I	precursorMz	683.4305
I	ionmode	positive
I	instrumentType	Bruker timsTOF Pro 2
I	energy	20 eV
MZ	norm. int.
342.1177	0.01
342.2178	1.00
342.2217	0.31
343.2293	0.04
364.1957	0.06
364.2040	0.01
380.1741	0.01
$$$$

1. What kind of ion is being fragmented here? [2M+H]+
2. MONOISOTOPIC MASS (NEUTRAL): 341.2103
3. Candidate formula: C20H27N3O2
